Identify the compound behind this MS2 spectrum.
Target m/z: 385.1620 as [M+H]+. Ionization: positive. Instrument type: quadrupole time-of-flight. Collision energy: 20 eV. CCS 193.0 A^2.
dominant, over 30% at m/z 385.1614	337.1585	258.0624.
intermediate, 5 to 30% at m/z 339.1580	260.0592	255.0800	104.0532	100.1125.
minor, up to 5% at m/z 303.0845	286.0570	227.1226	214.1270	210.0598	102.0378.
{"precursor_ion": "C18H29N2O3S2+", "neutral_losses": "CH4S (methanethiol) to 337.1585", "formula": "C18H28N2O3S2", "rdbe": "6", "smiles": "CSCCC(NS(=O)(=O)c1ccc(C)cc1)C(=O)NC1CCCCC1"}
